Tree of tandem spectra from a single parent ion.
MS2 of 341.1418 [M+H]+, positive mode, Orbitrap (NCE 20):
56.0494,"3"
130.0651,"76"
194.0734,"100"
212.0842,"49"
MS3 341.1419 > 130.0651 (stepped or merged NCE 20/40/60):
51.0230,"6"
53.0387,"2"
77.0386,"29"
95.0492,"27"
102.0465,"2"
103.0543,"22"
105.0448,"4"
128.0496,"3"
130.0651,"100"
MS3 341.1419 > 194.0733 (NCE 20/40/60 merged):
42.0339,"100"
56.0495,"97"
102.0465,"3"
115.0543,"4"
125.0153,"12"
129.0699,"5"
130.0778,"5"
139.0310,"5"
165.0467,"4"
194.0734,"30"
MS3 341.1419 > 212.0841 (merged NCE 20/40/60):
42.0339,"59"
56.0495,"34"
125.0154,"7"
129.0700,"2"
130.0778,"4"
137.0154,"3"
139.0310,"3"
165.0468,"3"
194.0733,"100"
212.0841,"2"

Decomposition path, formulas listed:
C20H22ClN2O+ -(C11H14ClNO)-> C9H8N+
C20H22ClN2O+ -(C9H9NO)-> C11H13ClN+
C20H22ClN2O+ -(C9H7N)-> C11H15ClNO+
1. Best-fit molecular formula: C20H21ClN2O
2. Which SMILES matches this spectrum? OC1(c2ccc(Cl)cc2)CCN(Cc2c[nH]c3ccccc23)CC1
